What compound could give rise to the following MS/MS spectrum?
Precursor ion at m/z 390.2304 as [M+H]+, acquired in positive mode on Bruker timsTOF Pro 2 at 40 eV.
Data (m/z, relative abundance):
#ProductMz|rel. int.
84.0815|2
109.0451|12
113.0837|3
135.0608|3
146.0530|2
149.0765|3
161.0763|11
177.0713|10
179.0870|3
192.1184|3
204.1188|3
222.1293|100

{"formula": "C20H28FN5O2", "groups": "alcohol, tertiary amine, benzene ring, pyrrolidine, aryl fluoride", "smiles": "OCC1(Cc2ccc(F)cc2)CCN(Cc2nnnn2CC2CCOCC2)C1"}
